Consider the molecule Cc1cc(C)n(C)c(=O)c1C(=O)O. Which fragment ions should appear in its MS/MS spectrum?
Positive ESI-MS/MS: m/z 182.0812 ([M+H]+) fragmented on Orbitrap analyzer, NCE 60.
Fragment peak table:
Medium [5-30%]: [67.0541; 79.0541; 93.0572 [C6H7N+]; 95.0491; 106.0651 [C7H8N+]; 108.0807 [C7H10N+]; 164.0707 [C9H10NO2+]]
Tall [>30%]: [56.0494]
